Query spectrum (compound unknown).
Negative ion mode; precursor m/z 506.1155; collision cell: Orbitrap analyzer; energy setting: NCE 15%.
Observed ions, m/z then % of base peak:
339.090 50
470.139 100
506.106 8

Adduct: [M+Cl]-
Formula: C23H25N3O6S
Groups: amide, methoxy, sulfonamide, benzene ring, pyridine, piperidine
Smiles: COc1ccc(NC(=O)C2CCN(S(=O)(=O)c3ccc4[nH]c(=O)ccc4c3)CC2)c(OC)c1
